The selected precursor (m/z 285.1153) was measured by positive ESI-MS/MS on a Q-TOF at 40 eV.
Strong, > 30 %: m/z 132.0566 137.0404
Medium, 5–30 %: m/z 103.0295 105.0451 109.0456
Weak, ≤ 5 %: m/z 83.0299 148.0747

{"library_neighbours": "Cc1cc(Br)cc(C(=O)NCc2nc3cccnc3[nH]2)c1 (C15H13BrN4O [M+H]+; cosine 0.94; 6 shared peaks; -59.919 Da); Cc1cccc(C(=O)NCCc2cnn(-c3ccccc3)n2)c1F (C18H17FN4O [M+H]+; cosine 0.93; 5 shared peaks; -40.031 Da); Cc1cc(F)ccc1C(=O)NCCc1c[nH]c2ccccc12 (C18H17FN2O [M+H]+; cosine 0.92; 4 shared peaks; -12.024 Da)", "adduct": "[M+H]+", "candidate_formulas": "C9H21ClN4O2S (+2.3 ppm), C15H13FN4O (+2.4 ppm), C7H17FN6O3S (+4.7 ppm); 31 CHNOPSFCl formulas within 10 ppm", "formula": "C15H13FN4O", "groups": "amide; benzene ring; pyridine; imidazole; aryl fluoride", "smiles": "Cc1cccc(C(=O)NCc2nc3cccnc3[nH]2)c1F"}
